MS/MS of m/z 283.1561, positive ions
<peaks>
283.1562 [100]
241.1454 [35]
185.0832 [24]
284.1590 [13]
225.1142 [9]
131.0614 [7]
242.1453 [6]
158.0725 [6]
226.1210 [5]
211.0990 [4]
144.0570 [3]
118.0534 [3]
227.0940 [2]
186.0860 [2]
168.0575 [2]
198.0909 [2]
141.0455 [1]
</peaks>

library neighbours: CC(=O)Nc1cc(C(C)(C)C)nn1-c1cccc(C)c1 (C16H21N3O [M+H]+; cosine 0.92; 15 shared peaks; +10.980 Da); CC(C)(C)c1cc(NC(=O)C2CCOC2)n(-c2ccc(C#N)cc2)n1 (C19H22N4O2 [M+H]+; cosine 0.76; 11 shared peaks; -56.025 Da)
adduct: [M+H]+
formula: C16H18N4O
fragments: 241.1454 C14H17N4+; 225.1142 C13H13N4+; 185.0832 C10H9N4+; 144.0570 C8H6N3+
name: N-[3-tert-butyl-1-(4-cyanophenyl)-1H-pyrazol-5-yl]acetamide
smiles: CC(=O)Nc1cc(C(C)(C)C)nn1-c1ccc(C#N)cc1
instrument: Bruker timsTOF Pro 2
collision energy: 20/40/60 eV combined
ccs: 176.6
